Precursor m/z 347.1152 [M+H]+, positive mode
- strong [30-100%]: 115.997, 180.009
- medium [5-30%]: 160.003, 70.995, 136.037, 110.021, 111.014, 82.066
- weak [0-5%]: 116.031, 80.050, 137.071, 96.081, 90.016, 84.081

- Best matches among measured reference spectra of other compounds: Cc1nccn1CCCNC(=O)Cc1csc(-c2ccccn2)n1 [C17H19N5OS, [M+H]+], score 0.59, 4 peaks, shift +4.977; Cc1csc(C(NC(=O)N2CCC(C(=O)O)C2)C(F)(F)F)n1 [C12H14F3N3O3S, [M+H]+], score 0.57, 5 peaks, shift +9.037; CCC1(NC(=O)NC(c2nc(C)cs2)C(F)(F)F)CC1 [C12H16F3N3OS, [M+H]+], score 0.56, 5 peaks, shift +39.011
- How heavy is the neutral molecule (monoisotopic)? 346.1075
- Candidate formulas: C15H23Cl2F3O (+0.3 ppm), C14H17F3N4OS (+1.2 ppm), C13H19FN4O4S (-9.2 ppm); 88 CHNOPSFCl formulas within 10 ppm
- Proposed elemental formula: C14H17F3N4OS
- Substructure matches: tertiary amine; piperidine; thiazole; trifluoromethyl
- Which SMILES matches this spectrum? Cc1noc(C2CCN(Cc3cnc(CC(F)(F)F)s3)CC2)n1
- Compound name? 4-(3-methyl-1,2,4-oxadiazol-5-yl)-1-{[2-(2,2,2-trifluoroethyl)-1,3-thiazol-5-yl]methyl}piperidine
- MS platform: Bruker timsTOF Pro 2
- Collision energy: 60 eV
- Collision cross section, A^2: 173.2
